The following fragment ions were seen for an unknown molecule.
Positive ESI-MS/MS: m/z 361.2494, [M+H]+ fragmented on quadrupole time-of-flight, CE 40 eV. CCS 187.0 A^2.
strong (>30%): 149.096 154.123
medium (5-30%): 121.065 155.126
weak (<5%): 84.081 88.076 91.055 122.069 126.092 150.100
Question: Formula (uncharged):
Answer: C21H32N2O3
Question: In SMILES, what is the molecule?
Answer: COc1ccccc1C(C)(C)NC(=O)CC1(N2CCOCC2)CCCC1
